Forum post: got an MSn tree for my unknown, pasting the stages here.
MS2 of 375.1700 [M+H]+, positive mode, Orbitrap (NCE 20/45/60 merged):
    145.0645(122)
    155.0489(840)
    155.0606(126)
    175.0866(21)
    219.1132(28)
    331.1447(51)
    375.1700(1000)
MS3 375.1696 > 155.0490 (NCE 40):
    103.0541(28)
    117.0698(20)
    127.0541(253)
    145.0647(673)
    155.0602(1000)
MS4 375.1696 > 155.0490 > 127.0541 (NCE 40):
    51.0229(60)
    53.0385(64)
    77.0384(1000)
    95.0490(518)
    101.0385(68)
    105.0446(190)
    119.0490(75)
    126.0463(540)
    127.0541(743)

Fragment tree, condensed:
C23H23N2O3+ -(C12H16N2O2)-> C11H7O+ -(CO)-> C10H7+
formula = C23H22N2O3
smiles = COc1cc(NC(=O)c2cccc3ccccc23)ccc1N1CCCCC1=O
